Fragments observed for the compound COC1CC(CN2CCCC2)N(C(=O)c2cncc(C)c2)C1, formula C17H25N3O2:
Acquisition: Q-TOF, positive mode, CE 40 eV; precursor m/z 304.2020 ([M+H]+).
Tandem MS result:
# mz, intensity
92.050, 0.250
106.066, 0.033
120.045, 0.648
133.077, 0.051
136.113, 0.026
161.071, 0.028
201.103, 0.042
233.129, 1.000
CCS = 176.2
